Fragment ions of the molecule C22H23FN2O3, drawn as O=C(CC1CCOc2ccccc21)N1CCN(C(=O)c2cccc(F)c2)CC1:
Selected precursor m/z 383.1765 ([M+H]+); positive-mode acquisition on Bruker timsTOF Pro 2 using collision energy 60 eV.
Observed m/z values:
75.0231 2
77.0397 9
79.0551 5
95.0299 43
103.0549 11
105.0704 87
113.0406 2
115.0551 3
123.0249 100
131.0501 5
133.0653 54
139.0488 3
166.0602 2
166.0670 7
192.0391 4
